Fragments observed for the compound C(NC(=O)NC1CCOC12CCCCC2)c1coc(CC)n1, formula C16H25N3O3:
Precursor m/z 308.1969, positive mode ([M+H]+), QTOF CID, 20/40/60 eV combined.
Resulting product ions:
77.039 / 0.06 [C6H5+]
79.055 / 0.10 [C6H7+]
82.066 / 0.40 [C5H8N+]
91.055 / 0.04 [C7H7+]
93.070 / 0.12 [C7H9+]
95.086 / 0.06 [C7H11+]
110.061 / 0.87 [C6H8NO+]
121.102 / 0.16 [C9H13+]
127.087 / 1.00 [C6H11N2O+]
138.128 / 0.04 [C9H16N+]
139.113 / 0.05 [C9H15O+]
153.066 / 0.05 [C7H9N2O2+]
156.139 / 0.23 [C9H18NO+]
170.093 / 0.22 [C7H12N3O2+]
308.198 / 0.17 [C16H26N3O3+]
